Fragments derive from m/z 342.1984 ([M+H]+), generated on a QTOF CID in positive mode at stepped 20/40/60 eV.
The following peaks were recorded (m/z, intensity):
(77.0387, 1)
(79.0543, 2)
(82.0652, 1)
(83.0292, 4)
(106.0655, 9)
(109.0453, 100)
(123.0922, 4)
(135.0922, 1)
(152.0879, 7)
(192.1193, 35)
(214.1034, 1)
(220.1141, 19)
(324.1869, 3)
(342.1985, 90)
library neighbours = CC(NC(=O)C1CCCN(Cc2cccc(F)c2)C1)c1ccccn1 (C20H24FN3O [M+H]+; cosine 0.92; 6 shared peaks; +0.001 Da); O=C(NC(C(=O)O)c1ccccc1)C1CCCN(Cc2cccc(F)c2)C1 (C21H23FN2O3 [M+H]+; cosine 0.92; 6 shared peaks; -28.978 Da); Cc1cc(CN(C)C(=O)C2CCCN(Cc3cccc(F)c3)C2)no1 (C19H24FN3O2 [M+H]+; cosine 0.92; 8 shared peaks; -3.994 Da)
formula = C20H24FN3O
fragments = 220.1141 C13H15FNO+, 192.1193 C12H15FN+, 109.0453 C7H6F+
diagnostic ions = 109.0453 = fluorobenzyl
smiles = Cc1cccc(CNC(=O)C2CCCN(Cc3cccc(F)c3)C2)n1
name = 1-[(3-fluorophenyl)methyl]-N-[(6-methylpyridin-2-yl)methyl]piperidine-3-carboxamide
